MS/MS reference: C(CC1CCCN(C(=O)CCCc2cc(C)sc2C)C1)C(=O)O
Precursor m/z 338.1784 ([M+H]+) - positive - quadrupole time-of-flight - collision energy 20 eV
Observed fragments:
<140.1078, 15> [C8H14NO+] <153.0741, 2> [C9H13S+] <158.1182, 47> [C8H16NO2+] <181.0687, 100> [C10H13OS+] <226.1444, 7> [C12H20NO3+] <338.1797, 70> [C18H28NO3S+]
